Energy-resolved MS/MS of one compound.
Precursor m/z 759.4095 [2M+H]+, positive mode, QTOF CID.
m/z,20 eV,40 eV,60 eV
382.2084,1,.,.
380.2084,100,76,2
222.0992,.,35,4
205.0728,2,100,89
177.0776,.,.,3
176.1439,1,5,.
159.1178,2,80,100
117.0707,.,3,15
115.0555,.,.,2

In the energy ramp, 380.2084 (C21H26N5O2+) starts as the base peak and 159.1178 (C12H15+) ends as it.
- List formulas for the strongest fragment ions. 380.2084 C21H26N5O2+; 222.0992 C9H12N5O2+; 205.0728 C9H9N4O2+; 159.1178 C12H15+; 117.0707 C9H9+
- Formula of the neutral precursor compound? C21H25N5O2
- Identify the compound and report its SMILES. C1(C)(C)CCC(NC(=O)CCc2nc3c(cnn3C)c(=O)[nH]2)c2ccccc21
